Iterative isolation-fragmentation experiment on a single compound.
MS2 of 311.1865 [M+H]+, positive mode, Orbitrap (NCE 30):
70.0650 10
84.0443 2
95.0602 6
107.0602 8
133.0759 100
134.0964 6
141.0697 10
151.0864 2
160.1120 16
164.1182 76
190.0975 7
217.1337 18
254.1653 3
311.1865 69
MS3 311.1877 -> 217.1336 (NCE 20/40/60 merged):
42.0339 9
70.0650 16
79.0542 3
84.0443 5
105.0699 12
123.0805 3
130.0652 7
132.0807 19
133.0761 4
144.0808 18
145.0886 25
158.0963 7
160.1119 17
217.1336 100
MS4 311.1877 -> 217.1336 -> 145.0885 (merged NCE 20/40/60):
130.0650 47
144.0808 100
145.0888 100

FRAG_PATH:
C18H23N4O+ -(C5H6N2)-> C13H17N2O+
{"formula": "C18H22N4O", "smiles": "c1cccnc1N1CC(N(C)C(=O)Nc2ccc(C)c(C)c2)C1"}
